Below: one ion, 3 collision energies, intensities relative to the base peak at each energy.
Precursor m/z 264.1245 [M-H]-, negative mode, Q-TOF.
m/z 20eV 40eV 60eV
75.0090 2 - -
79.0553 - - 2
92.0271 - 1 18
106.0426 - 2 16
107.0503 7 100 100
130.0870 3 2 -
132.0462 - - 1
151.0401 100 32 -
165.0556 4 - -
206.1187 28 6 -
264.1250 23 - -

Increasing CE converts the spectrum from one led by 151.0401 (C8H7O3-) to one led by 107.0503 (C7H7O-).
Q: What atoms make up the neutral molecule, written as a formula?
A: C14H19NO4
Q: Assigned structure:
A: Cc1ccc(C(=O)OCC(=O)NC(C)(C)C)c(O)c1
